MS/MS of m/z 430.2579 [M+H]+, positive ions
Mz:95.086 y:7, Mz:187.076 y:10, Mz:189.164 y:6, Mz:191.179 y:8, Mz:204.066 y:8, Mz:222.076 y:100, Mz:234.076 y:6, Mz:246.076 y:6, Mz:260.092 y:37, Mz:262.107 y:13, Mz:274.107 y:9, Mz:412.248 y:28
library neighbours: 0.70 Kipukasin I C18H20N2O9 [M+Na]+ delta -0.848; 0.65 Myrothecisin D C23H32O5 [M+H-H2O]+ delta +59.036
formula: C25H35NO5
fragments: 412.248 C25H34NO4+; 260.092 C14H14NO4+; 222.076 C11H12NO4+
groups: lactam, phenol, alcohol, benzene ring
smiles: CC1CCC2C(C)(C)C(O)CCC2(C)C12Cc1c(O)cc3c(c1O2)CN(CCO)C3=O
name: Stachybotramide
instrument: Orbitrap ID-X
collision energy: NCE 45%
